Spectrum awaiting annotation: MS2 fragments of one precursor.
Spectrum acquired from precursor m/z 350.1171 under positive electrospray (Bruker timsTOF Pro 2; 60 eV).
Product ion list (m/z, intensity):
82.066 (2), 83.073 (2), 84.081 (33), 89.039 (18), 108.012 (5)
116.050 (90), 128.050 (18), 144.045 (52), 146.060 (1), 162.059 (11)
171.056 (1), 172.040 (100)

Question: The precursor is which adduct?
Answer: [M+H]+
Question: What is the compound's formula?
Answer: C16H19N3O4S
Question: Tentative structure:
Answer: CS(=O)(=O)N1CCCC1CNC(=O)c1c[nH]c2ccccc2c1=O
